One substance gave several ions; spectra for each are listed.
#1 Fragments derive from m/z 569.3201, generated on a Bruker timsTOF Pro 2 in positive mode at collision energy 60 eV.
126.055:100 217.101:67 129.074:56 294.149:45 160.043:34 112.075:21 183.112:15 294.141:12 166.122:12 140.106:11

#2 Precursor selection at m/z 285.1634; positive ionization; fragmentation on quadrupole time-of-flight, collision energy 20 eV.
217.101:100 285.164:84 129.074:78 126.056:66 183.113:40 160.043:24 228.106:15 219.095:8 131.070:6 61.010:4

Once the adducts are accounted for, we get 284.1564 from 569.3201 as [2M+H]+; 284.1561 from 285.1634 as [M+H]+.
- Formula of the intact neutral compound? C14H24N2O2S
- Key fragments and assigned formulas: from the [2M+H]+ precursor, 183.112 C9H15N2O2+; 160.043 C6H10NO2S+; 129.074 C7H13S+; 126.055 C6H8NO2+; 112.075 C6H10NO+
- 2D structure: CCN1CC(C(=O)NCCSC2CCCC2)CC1=O
